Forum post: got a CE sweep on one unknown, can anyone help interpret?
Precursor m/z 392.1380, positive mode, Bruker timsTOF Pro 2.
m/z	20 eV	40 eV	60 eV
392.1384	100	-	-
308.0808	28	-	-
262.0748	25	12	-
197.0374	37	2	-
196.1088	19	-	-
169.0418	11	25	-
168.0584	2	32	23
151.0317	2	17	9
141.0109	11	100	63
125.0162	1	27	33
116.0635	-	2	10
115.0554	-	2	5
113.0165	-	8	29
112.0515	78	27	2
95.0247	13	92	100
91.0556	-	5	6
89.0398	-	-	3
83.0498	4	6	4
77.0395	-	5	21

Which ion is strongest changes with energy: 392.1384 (C19H23ClN3O4+) at the low end, 95.0247 (C4H3N2O+) at the high end.
Question: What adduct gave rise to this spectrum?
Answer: [M+H]+
Question: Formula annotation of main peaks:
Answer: 308.0808 C14H15ClN3O3+, 262.0748 C13H13ClN3O+, 197.0374 C10H10ClO2+, 196.1088 C9H14N3O2+, 169.0418 C9H10ClO+, 168.0584 C9H11ClN+, 151.0317 C9H8Cl+, 141.0109 C7H6ClO+
Question: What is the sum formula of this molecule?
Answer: C19H22ClN3O4
Question: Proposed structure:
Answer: CCC(NC(=O)c1ccn(C2CCOCC2)n1)(C(=O)O)c1ccc(Cl)cc1
